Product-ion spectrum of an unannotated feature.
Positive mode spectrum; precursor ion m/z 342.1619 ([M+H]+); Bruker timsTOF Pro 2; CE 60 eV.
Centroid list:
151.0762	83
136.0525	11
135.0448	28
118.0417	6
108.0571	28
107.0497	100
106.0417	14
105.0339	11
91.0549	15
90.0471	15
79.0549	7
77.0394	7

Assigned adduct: [M+H]+. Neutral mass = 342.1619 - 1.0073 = 341.1546 Da.
Of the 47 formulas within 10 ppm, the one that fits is C19H20FN3O2 (+2.0 ppm, RDBE 11).
Given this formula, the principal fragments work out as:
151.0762 C9H11O2+, loss of C10H10FN3
135.0448 C8H7O2+, loss of C11H14FN3
105.0339 C7H5O+, loss of C12H16FN3O
Rough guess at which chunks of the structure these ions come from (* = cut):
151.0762 *Cc1ccc(OC)c(OC)c1
135.0448 *c1ccc(OC)c(OC)c1
The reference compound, COc1ccc(CNc2cnn(-c3ccccc3F)c2C)cc1OC, has the formula C19H20FN3O2.
